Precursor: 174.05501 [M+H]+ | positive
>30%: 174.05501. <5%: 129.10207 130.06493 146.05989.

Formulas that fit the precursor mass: C10H7NO2 (+0.3 ppm)
Determine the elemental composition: C10H7NO2
Report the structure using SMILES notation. O=C(O)c1cncc2ccccc12
Any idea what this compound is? Isoquinoline-4-carboxylic acid
Which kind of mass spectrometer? Orbitrap ID-X
Collision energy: NCE 20
